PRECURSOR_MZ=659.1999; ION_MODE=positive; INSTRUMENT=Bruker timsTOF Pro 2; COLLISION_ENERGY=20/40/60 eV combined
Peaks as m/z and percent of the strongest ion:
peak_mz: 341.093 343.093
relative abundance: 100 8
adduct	[2M+Na]+
neutral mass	318.1038
formula	C16H18N2O3S
fragments	341.093 C16H18N2NaO3S+
